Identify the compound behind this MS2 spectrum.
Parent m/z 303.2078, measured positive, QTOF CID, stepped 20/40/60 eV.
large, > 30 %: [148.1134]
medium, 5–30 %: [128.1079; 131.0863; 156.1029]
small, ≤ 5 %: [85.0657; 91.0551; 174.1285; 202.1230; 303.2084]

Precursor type [M+H]+; M(neutral) = 303.2078 - 1.0073 = 302.2005 Da.
A 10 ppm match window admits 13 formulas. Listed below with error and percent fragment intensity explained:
C11H26N8S +1.4 ppm, 71%
C18H26N2O2 +3.6 ppm, 99%
C13H24F2N6 -8.4 ppm, 71%
C11H23FN8O +8.7 ppm, 85%
Fragment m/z 156.1029 (C8H14NO2+) is derivable from C18H26N2O2 only; C11H23FN8O lacks the atoms for it.
Scoring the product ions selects C18H26N2O2 (mass error +3.6 ppm, RDBE 7).
Which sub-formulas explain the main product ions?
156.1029 C8H14NO2+, loss of C10H13N
148.1134 C10H14N+, loss of C8H13NO2
131.0863 C10H11+, loss of C8H16N2O2
128.1079 C7H14NO+, loss of C11H13NO
91.0551 C7H7+, loss of C11H20N2O2; benzyl/tropylium
Pieces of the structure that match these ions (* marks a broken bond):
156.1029 *C(=O)C(C)NC(=O)C(C)(C)C
148.1134 *N1CCC(c2ccccc2)C1
131.0863 *CCC(C*)c1ccccc1
128.1079 *C(C)NC(=O)C(C)(C)C
Conclusion: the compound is CC(NC(=O)C(C)(C)C)C(=O)N1CCC(c2ccccc2)C1, formula C18H26N2O2.
